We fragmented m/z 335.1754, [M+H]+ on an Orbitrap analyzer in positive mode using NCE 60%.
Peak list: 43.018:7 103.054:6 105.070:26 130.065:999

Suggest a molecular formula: C21H22N2O2
Molecular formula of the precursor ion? C21H23N2O2+
Annotate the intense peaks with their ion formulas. 130.065 C9H8N+
What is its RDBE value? 12
Can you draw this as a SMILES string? CC(=O)N1C=Cc2ccccc2C1CC(=O)NC(C)c1ccccc1
